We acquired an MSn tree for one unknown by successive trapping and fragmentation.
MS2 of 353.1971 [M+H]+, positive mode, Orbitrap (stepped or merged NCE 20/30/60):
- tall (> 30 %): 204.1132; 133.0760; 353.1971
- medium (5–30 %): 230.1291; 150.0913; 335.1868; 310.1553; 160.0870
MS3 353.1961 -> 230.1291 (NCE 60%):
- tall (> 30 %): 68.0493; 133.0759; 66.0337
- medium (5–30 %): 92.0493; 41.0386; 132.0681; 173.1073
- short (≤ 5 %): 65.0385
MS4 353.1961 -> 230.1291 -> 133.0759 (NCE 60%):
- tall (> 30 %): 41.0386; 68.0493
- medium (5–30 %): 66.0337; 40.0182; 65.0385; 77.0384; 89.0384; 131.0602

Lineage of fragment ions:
C20H25N4O2+ -(C7H9NO)-> C13H16N3O+ -(C5H7NO)-> C8H9N2+
{"formula": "C20H24N4O2", "smiles": "COc1ccccc1N1CCN(C(=O)c2cc(C)nc(C3CC3)n2)CC1"}
